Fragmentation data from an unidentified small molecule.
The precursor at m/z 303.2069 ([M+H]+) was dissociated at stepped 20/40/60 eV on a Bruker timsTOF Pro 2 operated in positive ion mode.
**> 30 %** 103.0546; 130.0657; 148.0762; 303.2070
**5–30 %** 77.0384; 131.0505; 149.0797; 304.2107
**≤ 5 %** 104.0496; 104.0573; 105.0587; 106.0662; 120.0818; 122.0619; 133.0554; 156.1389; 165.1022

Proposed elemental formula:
C18H26N2O2
Structural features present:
amide; pyridine
What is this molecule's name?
2-(2-methylcyclohexyl)-N-(2-oxo-1,2,5,6,7,8-hexahydroquinolin-5-yl)acetamide
Connectivity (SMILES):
CC1CCCCC1CC(=O)NC1CCCc2[nH]c(=O)ccc21
